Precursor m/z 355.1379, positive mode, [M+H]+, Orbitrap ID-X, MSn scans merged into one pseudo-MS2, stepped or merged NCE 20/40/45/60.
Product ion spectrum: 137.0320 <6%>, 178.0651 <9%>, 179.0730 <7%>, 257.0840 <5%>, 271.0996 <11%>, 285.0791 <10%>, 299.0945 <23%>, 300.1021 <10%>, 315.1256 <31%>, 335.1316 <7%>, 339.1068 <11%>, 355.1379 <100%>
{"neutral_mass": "354.1304", "precursor_ion": "C16H18F3N4O2+", "fragments": "339.1068 C15H14F3N4O2+, 315.1256 C16H16FN4O2+, 300.1021 C15H13FN4O2+, 299.0945 C15H12FN4O2+, 285.0791 C14H10FN4O2+", "formula": "C16H17F3N4O2", "rdbe": "9", "groups": "methoxy, aniline nitrogen, benzene ring, pyrimidine, trifluoromethyl", "smiles": "COc1ccc(Nc2ncc(C(F)(F)F)c(NC3CC3)n2)cc1OC"}
